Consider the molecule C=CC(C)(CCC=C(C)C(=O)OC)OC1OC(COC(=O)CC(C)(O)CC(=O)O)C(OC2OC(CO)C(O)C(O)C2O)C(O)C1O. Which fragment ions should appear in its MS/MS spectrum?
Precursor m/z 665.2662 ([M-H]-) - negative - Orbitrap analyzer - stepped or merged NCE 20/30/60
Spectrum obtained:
57.034 47; 59.014 100; 71.014 66; 73.029 23; 83.014 12; 85.029 39; 87.009 12; 89.024 37; 95.050 21; 99.045 39; 101.024 92; 113.024 35; 119.035 20; 125.024 40; 143.035 38; 161.045 88; 179.056 41; 197.117 12; 263.075 12; 521.223 17
